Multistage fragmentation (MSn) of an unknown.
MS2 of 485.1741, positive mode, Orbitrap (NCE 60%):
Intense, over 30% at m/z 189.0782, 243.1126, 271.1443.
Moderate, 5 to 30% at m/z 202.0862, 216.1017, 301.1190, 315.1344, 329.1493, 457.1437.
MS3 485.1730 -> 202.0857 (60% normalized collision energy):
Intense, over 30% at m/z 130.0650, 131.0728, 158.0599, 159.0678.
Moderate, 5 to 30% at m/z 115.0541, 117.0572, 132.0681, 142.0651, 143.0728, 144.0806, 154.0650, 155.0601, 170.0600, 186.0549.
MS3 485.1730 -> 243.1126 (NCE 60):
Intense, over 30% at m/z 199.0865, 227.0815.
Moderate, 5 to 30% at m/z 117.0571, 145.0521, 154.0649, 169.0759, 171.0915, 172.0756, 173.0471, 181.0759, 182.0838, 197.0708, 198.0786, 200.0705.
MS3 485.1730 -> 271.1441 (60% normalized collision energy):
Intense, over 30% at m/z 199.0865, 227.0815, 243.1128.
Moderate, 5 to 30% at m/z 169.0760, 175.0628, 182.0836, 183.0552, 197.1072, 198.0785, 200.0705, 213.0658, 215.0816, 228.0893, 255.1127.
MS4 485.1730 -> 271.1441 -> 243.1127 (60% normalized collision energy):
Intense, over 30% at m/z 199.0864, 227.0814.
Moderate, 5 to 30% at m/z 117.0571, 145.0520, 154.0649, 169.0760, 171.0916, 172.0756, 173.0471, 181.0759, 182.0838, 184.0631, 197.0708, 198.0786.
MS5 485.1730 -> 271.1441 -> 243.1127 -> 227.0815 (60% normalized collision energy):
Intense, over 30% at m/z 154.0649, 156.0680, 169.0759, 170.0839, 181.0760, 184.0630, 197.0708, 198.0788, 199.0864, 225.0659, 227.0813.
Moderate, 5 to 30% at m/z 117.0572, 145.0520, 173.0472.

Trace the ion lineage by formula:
C25H29N2O6S+ -(C11H14O4S)-> C14H15N2O2+
C25H29N2O6S+ -(C9H10O4S)-> C16H19N2O2+ -(C2H4)-> C14H15N2O2+ -(CH4)-> C13H11N2O2+
Ion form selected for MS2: [M+H]+
Predicted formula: C25H28N2O6S
Annotation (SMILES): CCOC(=O)C1CCCN(c2c(S(=O)(=O)c3ccccc3)cnc3cc(OC)c(OC)cc23)C1
Common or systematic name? ethyl 1-[3-(benzenesulfonyl)-6,7-dimethoxyquinolin-4-yl]piperidine-3-carboxylate
